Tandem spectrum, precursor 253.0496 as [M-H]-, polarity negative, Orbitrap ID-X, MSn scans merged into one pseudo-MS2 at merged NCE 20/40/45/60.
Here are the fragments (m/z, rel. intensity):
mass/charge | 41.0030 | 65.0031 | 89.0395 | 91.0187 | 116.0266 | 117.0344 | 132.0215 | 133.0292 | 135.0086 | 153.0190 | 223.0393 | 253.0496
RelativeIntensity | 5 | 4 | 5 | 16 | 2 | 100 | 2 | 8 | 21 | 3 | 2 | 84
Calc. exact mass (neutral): 254.0579. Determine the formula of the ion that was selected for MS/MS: C15H9O4-. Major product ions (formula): 133.0292 C8H5O2-; 117.0344 C8H5O-; 91.0187 C6H3O-. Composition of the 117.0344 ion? C8H5O-. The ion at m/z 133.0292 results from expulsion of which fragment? C7H4O2. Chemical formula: C15H10O4. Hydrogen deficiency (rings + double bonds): 11. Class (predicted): Flavonoids / Flavones. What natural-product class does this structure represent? Shikimates and Phenylpropanoids; Flavonoids; Flavones. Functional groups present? phenol, benzene ring. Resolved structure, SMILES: O=c1cc(-c2ccc(O)cc2)oc2cc(O)ccc12. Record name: 7,4'-Dihydroxyflavone. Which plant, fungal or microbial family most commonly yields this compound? Fabaceae.
